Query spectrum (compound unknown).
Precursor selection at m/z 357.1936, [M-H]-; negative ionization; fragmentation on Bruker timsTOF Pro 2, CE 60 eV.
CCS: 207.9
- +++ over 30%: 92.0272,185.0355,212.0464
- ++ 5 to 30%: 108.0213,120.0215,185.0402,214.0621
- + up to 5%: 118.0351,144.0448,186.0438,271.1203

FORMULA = C19H26N4O3
SMILES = O(CC1CCCO1)c1ccc(C(=O)Nc2cnn(CCN(C)C)c2)cc1
NAME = N-{1-[2-(dimethylamino)ethyl]-1H-pyrazol-4-yl}-4-[(oxolan-2-yl)methoxy]benzamide
